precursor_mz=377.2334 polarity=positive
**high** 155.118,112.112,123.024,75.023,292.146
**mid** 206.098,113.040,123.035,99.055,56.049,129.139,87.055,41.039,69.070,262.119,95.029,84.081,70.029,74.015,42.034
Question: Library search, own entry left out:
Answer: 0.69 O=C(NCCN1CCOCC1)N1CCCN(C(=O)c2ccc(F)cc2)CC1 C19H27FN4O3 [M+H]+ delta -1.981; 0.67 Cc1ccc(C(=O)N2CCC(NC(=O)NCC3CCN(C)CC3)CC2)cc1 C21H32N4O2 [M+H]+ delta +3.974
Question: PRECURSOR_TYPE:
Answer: [M+H]+
Question: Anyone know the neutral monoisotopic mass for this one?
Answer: 376.2275
Question: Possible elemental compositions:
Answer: C19H33FO6 (0.0 ppm), C22H32O5 (+3.1 ppm), C20H29FN4O2 (-3.5 ppm), C11H31F2N8O2P (-3.8 ppm); 19 CHNOPSFCl formulas within 5 ppm
Question: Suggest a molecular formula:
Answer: C20H29FN4O2
Question: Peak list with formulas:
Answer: 292.146 C15H19FN3O2+; 206.098 C12H13FNO+; 155.118 C8H15N2O+; 123.024 C7H4FO+; 112.112 C7H14N+; 99.055 C4H7N2O+; 75.023 C6H3+; 56.049 C3H6N+
Question: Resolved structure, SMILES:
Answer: O=C(NCCN1CCCCC1)NC1CCN(C(=O)c2ccccc2F)CC1
Question: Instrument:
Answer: Orbitrap ID-X, MSn scans merged into one pseudo-MS2
Question: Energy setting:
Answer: merged NCE 20/30/40/60
